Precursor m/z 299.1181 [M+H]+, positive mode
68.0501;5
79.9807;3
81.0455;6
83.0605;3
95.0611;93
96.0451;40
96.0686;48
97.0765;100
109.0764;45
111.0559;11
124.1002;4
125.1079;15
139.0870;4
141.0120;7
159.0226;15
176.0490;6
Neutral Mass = 298.1100
Formula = C12H18N4O3S
Rdbe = 6
Smiles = CCn1nc(C)c(S(=O)(=O)NCc2ocnc2C)c1C
Instrument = Bruker timsTOF Pro 2
Collision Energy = 60 eV
Ccs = 162.1
